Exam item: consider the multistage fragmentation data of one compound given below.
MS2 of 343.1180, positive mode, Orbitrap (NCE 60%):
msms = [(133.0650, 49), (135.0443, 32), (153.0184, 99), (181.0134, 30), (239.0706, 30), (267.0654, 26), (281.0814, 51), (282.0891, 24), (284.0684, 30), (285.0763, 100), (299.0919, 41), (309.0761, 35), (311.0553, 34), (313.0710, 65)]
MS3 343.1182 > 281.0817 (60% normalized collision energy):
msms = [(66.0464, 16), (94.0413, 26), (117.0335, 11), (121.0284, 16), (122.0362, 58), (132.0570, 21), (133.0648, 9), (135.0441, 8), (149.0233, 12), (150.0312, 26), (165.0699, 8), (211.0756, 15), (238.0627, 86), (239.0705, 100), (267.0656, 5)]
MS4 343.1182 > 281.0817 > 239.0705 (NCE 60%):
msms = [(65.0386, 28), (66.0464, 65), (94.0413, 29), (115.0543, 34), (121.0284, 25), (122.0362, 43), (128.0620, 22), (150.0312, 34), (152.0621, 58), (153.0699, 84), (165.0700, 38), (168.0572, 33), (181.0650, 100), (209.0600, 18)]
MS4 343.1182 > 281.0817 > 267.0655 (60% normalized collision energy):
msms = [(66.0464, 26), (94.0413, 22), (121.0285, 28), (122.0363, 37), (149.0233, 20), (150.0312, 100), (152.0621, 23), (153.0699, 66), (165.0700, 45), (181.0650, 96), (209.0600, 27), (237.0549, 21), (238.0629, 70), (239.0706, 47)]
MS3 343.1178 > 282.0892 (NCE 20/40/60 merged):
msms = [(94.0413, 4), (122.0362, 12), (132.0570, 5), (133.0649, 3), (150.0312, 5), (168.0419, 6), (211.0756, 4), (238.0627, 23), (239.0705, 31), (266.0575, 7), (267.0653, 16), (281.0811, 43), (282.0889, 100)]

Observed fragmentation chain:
C19H19O6+ -(C2H6O2)-> C17H13O4+ -(C2H2O)-> C15H11O3+
C19H19O6+ -(C2H6O2)-> C17H13O4+ -(CH2)-> C16H11O4+
C19H19O6+ -(C2H5O2)-> C17H14O4+
Adduct	[M+H]+
Formula	C19H18O6
Np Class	Shikimates and Phenylpropanoids; Flavonoids
Smiles	O(C)c1ccc(-c2cc(=O)c3c(OC)c(OC)c(OC)cc3o2)cc1
Name	Scutellarein tetramethyl ether
Main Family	Lamiaceae
